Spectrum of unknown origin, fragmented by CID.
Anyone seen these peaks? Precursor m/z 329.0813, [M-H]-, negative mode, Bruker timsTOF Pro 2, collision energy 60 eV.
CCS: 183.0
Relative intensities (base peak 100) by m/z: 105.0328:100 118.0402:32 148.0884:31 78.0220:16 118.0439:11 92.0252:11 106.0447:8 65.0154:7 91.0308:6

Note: [M-H]- assumed; M = 329.0813 + 1.0073 = 330.0886 Da.
Elemental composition C16H15ClN4O2 (+0.7 ppm, RDBE 11), picked from 82 formulas within 10 ppm.
Identify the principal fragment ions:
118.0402 C6H4N3-, loss of C10H10ClNO2
92.0252 C4H2N3-, loss of C12H12ClNO2
91.0308 C5H3N2-, loss of C11H11ClN2O2
78.0220 C4H2N2-, loss of C12H12ClN2O2
65.0154 C3HN2-, loss of C13H13ClN2O2
All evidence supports C16H15ClN4O2 with the connectivity CCCn1nccc1NC(=O)c1cc(-c2cccc(Cl)c2)no1.
